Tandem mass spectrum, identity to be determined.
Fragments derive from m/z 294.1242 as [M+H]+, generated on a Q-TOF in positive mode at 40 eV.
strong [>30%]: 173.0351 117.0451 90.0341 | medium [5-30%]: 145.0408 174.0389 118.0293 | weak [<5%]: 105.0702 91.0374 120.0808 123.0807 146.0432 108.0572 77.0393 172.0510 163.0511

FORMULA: C17H15N3O2
SMILES: Cc1cc(C)cc(NC(=O)c2cccc(-c3ncon3)c2)c1
